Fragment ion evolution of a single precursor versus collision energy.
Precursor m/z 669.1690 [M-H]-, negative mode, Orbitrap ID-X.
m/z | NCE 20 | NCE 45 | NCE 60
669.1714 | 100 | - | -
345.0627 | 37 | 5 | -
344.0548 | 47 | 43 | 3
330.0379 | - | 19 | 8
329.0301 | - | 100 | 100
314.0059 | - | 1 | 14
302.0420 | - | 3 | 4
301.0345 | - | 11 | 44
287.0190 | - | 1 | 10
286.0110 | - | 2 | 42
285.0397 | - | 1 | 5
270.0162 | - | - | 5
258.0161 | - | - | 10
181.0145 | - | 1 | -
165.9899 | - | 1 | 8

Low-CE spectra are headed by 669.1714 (C29H33O18-); high-CE spectra are headed by 329.0301 (C16H9O8-).
{"fragments": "345.0627 C17H13O8-; 344.0548 C17H12O8-; 330.0379 C16H10O8-; 329.0301 C16H9O8-; 301.0345 C15H9O7-; 286.0110 C14H6O7-; 258.0161 C13H6O6-", "formula": "C29H34O18", "smiles": "COc1cc(-c2oc3c(OC)c(O)cc(O)c3c(=O)c2OC2OC(CO)C(O)C(O)C2OC2OC(CO)C(O)C(O)C2O)ccc1O", "name": "Limocitrin 3-O-sophoroside", "reported_from": "Paeonia tenuifolia"}
